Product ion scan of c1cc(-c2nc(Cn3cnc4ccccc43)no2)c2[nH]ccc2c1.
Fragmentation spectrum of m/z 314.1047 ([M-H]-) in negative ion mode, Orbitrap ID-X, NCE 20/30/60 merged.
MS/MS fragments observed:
|| MZ || Relative || assignment ||
|| 41.9981 || 12 ||  ||
|| 117.0453 || 30 || C7H5N2- ||
|| 139.0296 || 16 ||  ||
|| 140.0375 || 16 ||  ||
|| 141.0453 || 15 ||  ||
|| 157.0400 || 22 ||  ||
|| 183.0430 || 22 || C10H5N3O- ||
|| 314.1045 || 100 || C18H12N5O- ||
